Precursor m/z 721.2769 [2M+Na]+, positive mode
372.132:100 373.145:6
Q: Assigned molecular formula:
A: C20H19N3O3
Q: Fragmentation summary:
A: 372.132 C20H19N3NaO3+
Q: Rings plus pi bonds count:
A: 13
Q: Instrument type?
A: Bruker timsTOF Pro 2
Q: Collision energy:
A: stepped 20/40/60 eV
Q: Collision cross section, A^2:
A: 255.9
